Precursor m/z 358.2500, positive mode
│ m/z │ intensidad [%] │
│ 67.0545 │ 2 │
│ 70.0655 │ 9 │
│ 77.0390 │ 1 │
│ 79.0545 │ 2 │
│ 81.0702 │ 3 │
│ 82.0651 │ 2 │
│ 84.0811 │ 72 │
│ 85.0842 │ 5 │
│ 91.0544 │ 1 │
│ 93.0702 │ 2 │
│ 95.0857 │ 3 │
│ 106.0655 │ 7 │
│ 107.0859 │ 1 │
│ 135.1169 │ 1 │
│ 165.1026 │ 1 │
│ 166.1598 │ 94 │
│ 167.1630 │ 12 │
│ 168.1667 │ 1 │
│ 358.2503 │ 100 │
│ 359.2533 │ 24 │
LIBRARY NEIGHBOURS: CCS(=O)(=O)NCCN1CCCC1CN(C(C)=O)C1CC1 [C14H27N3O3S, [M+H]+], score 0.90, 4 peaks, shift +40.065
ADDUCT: [M+H]+
FORMULA: C21H31N3O2
FRAGMENTS: 166.1598 C11H20N+; 84.0811 C5H10N+; 70.0655 C4H8N+
SMILES: NC(=O)CCN(C(=O)CN1CCCC1C1CCCCC1)c1ccccc1
NAME: 3-[2-(2-cyclohexylpyrrolidin-1-yl)-N-phenylacetamido]propanamide
INSTRUMENT: Bruker timsTOF Pro 2
COLLISION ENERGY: 20/40/60 eV combined
CCS: 189.0
